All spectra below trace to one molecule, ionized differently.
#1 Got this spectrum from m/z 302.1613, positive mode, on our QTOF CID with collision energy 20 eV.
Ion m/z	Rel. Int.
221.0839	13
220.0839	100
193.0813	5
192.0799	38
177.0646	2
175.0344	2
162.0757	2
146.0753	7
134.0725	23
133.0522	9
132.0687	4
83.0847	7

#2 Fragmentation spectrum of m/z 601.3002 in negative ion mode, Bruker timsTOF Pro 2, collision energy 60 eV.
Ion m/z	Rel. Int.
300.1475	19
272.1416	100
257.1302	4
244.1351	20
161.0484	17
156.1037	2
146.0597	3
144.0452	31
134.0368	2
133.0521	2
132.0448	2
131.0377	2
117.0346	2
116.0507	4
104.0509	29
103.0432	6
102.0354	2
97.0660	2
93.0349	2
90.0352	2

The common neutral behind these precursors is 301.1540 from 302.1613 as [M+H]+, 301.1537 from 601.3002 as [2M-H]-.
- From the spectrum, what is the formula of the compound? C15H19N5O2
- Product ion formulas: from the [M+H]+ precursor, 220.0839 C9H10N5O2+; 83.0847 C6H11+
- SMILES: O=C(COC1CCCCC1)Nc1cccc(-c2nnn[nH]2)c1
